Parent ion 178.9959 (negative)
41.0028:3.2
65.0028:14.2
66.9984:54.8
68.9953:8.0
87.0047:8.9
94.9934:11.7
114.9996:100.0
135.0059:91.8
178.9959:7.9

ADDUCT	[M-H]-
FORMULA	C6H3F3O3
FRAGMENTS	135.0059 C5H2F3O-; 114.9996 C5HF2O-; 94.9934 C5FO-; 87.0047 C4HF2-; 68.9953 CF3-; 65.0028 C4HO-
GROUPS	carboxylic acid; furan; trifluoromethyl
SMILES	C(=O)(O)c1ccc(C(F)(F)F)o1
INSTRUMENT	Orbitrap ID-X
COLLISION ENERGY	merged NCE 15/20/60
